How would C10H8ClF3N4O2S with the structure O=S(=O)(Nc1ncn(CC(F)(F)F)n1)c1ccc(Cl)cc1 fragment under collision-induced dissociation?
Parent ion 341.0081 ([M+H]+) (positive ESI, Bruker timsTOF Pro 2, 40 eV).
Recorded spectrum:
s (30-100%) | 97.0512 [C3H5N4+] / 111.0002 / 166.0469 / 240.0624 / 275.0313
m (5-30%) | 83.0109 [C2H2F3+] / 111.0170 / 142.9888 / 166.0169 / 227.0187
w (0-5%) | 75.0237 / 139.0060 / 139.0360 / 174.9618 [C6H4ClO2S+] / 341.0086 [C10H9ClF3N4O2S+]
Collision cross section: 169.7
